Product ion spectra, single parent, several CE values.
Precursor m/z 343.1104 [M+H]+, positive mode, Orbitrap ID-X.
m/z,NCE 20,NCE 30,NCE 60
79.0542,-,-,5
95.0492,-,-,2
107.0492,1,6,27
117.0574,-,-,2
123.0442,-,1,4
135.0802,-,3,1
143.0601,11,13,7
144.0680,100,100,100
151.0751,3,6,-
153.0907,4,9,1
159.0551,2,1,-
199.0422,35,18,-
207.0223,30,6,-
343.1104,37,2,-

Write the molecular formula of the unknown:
C18H18N2O3S
Give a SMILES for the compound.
CCOc1cc(C)ccc1S(=O)(=O)Nc1cccc2cccnc12
